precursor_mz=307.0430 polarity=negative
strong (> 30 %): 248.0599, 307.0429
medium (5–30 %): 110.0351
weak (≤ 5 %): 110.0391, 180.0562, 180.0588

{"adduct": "[M-H]-", "neutral_mass": "308.0499", "candidate_formulas": "C13H13ClN4OS (+1.4 ppm), C10H14ClFN4O2S (-2.4 ppm), C8H13FN6O2S2 (-7.4 ppm); 80 CHNOPSFCl formulas within 10 ppm", "formula": "C13H13ClN4OS", "groups": "amide, tertiary amine, benzene ring, aryl chloride", "smiles": "O=C(CN1CCc2ccc(Cl)cc2C1)Nc1nncs1", "instrument": "Bruker timsTOF Pro 2", "collision_energy": "stepped 20/40/60 eV", "ccs": "172.9"}
